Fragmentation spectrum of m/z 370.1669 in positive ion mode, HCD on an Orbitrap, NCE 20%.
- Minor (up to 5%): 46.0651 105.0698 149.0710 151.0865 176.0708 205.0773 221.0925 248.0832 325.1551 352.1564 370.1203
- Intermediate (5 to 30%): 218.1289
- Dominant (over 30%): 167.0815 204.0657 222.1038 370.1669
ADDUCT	[M+H]+
NEUTRAL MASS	369.1601
CANDIDATE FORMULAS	C19H20FN5O2 (-1.3 ppm), C14H20F5N5O (+2.2 ppm), C12H25F2N7S2 (+4.1 ppm); 30 CHNOPSFCl formulas within 5 ppm
FORMULA	C19H20FN5O2
GROUPS	amide; benzene ring; pyrrolidine; pyrazole; aryl fluoride
SMILES	O=C(c1n[nH]c2c1CCCC2)N1CCC(Nc2nc3c(F)cccc3o2)C1
